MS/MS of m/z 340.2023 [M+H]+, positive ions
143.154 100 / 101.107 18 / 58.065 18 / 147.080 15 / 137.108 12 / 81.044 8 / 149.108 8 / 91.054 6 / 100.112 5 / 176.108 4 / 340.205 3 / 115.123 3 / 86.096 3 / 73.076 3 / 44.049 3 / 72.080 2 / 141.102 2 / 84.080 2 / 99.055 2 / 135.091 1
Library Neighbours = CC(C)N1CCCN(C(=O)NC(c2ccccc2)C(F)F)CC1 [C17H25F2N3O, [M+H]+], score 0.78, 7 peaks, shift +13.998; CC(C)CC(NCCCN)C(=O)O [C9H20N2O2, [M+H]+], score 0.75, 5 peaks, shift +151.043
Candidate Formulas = C10H23F2N9O2 (+2.2 ppm), C17H26FN3O3 (-2.3 ppm), C18H30NO3P (-3.9 ppm); 15 CHNOPSFCl formulas within 5 ppm
Formula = C17H26FN3O3
Fragments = 143.154 C8H19N2+, 137.108 C8H13N2+, 101.107 C5H13N2+, 81.044 C4H5N2+, 58.065 C3H8N+
Groups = methoxy; tertiary amine; urea; benzene ring; aryl fluoride
Smiles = c1c(NC(=O)N2CCCN(C(C)C)CC2)c(F)cc(OC)c1OC
Instrument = Orbitrap ID-X
Collision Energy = merged NCE 15/20/30/60
